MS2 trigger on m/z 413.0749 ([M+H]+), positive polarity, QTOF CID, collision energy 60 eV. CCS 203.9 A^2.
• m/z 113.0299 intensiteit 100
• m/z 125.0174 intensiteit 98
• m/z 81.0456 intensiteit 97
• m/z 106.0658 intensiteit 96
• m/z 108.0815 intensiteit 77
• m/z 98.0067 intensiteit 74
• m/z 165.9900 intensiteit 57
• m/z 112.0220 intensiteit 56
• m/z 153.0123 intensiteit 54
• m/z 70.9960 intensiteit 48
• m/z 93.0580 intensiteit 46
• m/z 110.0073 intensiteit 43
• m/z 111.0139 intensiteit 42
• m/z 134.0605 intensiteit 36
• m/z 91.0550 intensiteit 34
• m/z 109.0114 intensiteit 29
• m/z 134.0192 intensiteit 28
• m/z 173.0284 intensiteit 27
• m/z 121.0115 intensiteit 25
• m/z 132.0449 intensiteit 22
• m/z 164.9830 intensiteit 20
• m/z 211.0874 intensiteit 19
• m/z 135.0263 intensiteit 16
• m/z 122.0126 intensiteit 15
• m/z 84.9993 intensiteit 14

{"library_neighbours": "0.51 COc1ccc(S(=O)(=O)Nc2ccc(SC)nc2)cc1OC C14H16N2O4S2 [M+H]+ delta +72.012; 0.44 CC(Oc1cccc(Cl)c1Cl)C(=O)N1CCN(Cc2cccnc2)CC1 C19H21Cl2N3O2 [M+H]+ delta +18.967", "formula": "C19H16N4O3S2", "smiles": "Cc1ccc(NC(=O)Cc2nc(Cn3nc(-c4cccs4)oc3=O)cs2)cc1"}
